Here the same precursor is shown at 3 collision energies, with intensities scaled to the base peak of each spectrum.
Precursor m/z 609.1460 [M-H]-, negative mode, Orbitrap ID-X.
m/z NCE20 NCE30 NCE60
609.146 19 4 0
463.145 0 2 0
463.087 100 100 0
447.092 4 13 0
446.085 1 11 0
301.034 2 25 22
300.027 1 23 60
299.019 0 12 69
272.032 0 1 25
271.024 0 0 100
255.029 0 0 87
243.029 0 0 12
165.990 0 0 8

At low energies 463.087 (C21H19O12-) dominates the spectrum; 271.024 (C14H7O6-) does so at high energies.
1. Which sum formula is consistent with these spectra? C27H30O16
2. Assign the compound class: Phenylpropanoids and polyketides / Flavonoids
3. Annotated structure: CC1OC(Oc2cc(O)c3c(=O)c(OC4OC(CO)C(O)C(O)C4O)c(-c4ccc(O)cc4)oc3c2O)C(O)C(O)C1O
4. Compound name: Sinocrassoside C1
